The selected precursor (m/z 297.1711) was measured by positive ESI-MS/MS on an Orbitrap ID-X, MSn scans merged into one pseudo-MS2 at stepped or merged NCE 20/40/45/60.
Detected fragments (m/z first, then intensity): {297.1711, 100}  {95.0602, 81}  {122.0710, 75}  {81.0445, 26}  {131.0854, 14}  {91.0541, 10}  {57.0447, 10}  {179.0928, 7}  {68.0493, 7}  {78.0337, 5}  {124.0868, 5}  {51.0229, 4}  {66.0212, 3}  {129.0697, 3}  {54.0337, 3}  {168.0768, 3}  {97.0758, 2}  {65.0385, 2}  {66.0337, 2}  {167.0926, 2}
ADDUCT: [M+H]+
NEUTRAL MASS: 296.1637
CANDIDATE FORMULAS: C17H20N4O (+0.4 ppm), C13H25FO6 (+1.0 ppm), C17H28S2 (+2.0 ppm), C9H24N6O3S (+2.6 ppm), C12H20F4N4 (+4.8 ppm); 9 CHNOPSFCl formulas within 5 ppm
FORMULA: C17H20N4O
PRECURSOR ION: C17H21N4O+
FRAGMENTS: 179.0928 C8H11N4O+, 131.0854 C10H11+, 122.0710 C6H8N3+, 95.0602 C5H7N2+, 91.0541 C7H7+
GROUPS: amide, benzene ring, pyrrolidine, pyrimidine
SMILES: CNc1nc(C)cc(C(=O)N2CCC(c3ccccc3)C2)n1
